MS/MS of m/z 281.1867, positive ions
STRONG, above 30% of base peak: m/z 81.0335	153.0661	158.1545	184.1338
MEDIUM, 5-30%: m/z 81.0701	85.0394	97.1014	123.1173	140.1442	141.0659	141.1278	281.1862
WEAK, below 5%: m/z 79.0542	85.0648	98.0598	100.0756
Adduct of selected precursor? [M+H]+. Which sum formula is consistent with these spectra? C15H24N2O3. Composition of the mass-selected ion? C15H25N2O3+. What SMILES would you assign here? CC(C)(C)C1OCCC1CNC(=O)NCc1ccco1. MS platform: Bruker timsTOF Pro 2. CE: stepped 20/40/60 eV. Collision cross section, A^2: 165.1.
